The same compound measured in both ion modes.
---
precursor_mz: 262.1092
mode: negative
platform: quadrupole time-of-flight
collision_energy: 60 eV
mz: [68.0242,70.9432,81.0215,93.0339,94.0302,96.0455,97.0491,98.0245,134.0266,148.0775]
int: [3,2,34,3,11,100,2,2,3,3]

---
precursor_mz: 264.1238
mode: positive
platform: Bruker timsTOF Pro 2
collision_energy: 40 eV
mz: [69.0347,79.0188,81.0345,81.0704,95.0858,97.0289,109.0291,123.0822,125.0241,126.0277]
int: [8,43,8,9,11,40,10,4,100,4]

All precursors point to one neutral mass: 263.1165 from 262.1092 as [M-H]-; 263.1165 from 264.1238 as [M+H]+.
- Proposed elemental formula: C14H17NO4
- Assign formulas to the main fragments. from the [M-H]- precursor, 96.0455 C5H6NO-, 94.0302 C5H4NO-, 93.0339 C6H5O-
- Report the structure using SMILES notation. O=C(CC1=CCCCC1)NCc1ccc(C(=O)O)o1
